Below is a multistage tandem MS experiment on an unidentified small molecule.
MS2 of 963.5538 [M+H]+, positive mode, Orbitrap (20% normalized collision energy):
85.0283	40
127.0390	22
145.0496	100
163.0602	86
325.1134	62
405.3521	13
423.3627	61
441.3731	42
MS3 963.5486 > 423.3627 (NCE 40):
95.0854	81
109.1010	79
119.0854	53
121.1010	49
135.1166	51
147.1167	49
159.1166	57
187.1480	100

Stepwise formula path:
C48H83O19+ -(C18H36O18)-> C30H47O+
formula	C48H82O19
smiles	CC(CCC(OC1OC(COC2OC(CO)C(O)C(O)C2O)C(O)C(O)C1OC1OC(CO)C(O)C(O)C1O)C(C)(C)O)C1CCC2(C)C3CC=C4C(CCC(O)C4(C)C)C3(C)C(O)CC12C
name	Mogroside III A1
